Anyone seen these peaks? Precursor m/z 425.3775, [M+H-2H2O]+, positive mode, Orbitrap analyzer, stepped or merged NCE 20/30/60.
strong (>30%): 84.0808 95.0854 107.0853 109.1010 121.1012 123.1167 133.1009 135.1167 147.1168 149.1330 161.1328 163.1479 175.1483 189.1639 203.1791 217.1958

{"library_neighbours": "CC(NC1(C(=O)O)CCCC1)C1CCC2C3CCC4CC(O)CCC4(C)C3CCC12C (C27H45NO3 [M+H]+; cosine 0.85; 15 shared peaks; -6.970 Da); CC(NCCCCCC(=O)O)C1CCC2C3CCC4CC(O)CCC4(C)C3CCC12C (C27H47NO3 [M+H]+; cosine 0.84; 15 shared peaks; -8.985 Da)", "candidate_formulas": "C30H52O3 (-0.6 ppm), C25H53ClN4O (+1.2 ppm), C23H49FN6O2 (+2.7 ppm), C28H51F3O (+4.7 ppm); 8 CHNOPSFCl formulas within 5 ppm", "formula": "C30H52O3", "fragments": "189.1639 C14H21+; 149.1330 C11H17+; 147.1168 C11H15+; 135.1167 C10H15+; 123.1167 C9H15+; 121.1012 C9H13+; 109.1010 C8H13+; 95.0854 C7H11+", "class": "Lipids and lipid-like molecules > Prenol lipids > Triterpenoids", "np_class": "Terpenoids > Triterpenoids", "groups": "alcohol; steroid-type tetracycle; prenyl", "name": "Protopanaxadiol", "smiles": "CC12CCC(O)C(C)(C)C1CCC1(C)C2CC(O)C2C(C(C)(O)CCC=C(C)C)CCC21C", "reported_from": "Betula pendula, Betula platyphylla, among others"}
